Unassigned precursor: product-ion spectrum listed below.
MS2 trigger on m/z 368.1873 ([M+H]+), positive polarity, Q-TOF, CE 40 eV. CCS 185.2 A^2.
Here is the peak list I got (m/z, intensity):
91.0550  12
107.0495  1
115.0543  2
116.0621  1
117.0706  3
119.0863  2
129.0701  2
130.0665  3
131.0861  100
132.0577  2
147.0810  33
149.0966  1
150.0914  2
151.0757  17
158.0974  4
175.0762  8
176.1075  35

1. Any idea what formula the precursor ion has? C22H26NO4+
2. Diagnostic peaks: 91.0550 = benzyl/tropylium
3. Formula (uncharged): C22H25NO4
4. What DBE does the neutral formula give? 11
5. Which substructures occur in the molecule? carboxylic acid; amide; methoxy; benzene ring
6. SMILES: COc1cccc(C(C)(CC(=O)O)NC(=O)C2CCCc3ccccc32)c1
